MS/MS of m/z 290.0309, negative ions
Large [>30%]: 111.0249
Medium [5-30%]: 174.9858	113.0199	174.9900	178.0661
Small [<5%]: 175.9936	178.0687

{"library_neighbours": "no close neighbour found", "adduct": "[M-H]-", "neutral_mass": "291.0377", "candidate_formulas": "C11H11F2NO4S (+1.7 ppm), C14H13NO2S2 (-2.0 ppm), C12H4F3N5O (+4.7 ppm), C8H19Cl2N3S2 (-5.4 ppm), C8H11FN5O2PS (+9.2 ppm); 53 CHNOPSFCl formulas within 10 ppm", "formula": "C11H11F2NO4S", "fragments": "113.0199 C6H3F2-", "rdbe": "6", "smiles": "O=C(O)C1CCCN1S(=O)(=O)c1c(F)cccc1F", "instrument": "Bruker timsTOF Pro 2", "collision_energy": "stepped 20/40/60 eV", "ccs": "153.5"}
